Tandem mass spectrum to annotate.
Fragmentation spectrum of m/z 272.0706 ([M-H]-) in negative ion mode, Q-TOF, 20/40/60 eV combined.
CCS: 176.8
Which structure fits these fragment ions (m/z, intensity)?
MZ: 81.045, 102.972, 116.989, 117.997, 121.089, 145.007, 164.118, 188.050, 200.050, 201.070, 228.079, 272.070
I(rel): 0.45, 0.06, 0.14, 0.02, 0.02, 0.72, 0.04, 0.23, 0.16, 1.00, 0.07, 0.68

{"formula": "C10H15N3O4S", "smiles": "CCN(C1(C(=O)O)CC1)S(=O)(=O)c1cnn(C)c1"}
